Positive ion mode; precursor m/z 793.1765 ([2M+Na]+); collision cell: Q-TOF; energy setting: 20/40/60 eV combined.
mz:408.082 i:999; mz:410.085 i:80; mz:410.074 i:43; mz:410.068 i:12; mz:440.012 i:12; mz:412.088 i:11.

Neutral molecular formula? C19H19N3O2S2
